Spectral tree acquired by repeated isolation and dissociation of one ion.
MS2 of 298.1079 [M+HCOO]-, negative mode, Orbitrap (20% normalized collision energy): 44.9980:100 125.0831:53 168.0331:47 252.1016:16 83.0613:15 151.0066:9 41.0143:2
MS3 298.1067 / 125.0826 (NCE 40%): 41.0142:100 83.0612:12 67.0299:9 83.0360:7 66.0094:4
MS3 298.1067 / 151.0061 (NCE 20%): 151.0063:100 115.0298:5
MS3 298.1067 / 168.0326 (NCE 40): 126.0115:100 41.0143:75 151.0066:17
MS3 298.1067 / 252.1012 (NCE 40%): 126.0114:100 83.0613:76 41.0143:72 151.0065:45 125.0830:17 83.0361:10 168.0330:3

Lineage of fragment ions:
C12H17ClN5O2-, minus C7H8ClNO2 gives C5H9N4-
C12H17ClN5O2-, minus C5H13N3O2 gives C7H4ClN2-
C12H17ClN5O2-, minus C5H10N2O2 gives C7H7ClN3-
C12H17ClN5O2-, minus CH2O2 gives C11H15ClN5-
- Composition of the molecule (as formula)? C11H16ClN5
- Give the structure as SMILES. CC(C)N=C(N)N=C(N)Nc1ccc(Cl)cc1
- Best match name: chlorguanide
